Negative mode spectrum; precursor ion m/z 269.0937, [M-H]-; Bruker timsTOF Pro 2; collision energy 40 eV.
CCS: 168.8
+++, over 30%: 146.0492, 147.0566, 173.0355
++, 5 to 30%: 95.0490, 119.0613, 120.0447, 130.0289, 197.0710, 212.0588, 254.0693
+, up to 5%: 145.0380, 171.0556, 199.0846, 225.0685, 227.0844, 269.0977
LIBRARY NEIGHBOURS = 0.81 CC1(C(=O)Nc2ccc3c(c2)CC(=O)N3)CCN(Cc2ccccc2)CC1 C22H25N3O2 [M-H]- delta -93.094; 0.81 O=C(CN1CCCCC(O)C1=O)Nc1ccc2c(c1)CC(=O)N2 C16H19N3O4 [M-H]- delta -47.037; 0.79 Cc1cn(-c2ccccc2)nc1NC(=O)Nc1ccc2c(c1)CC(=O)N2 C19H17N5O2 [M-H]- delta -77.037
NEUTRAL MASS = 270.1004
CANDIDATE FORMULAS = C15H14N2O3 (+2.0 ppm), C12H21ClF2S (-4.0 ppm), C13H19O4P (-4.1 ppm), C9H16F2N2O5 (-6.5 ppm); 28 CHNOPSFCl formulas within 10 ppm
FORMULA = C15H14N2O3
FRAGMENTS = 197.0710 C12H9N2O-, 173.0355 C9H5N2O2-, 147.0566 C8H7N2O-, 146.0492 C8H6N2O-, 130.0289 C8H4NO-, 120.0447 C7H6NO-, 119.0613 C7H7N2-, 95.0490 C6H7O-
SMILES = Cc1cc(C(=O)Nc2ccc3c(c2)CC(=O)N3)c(C)o1
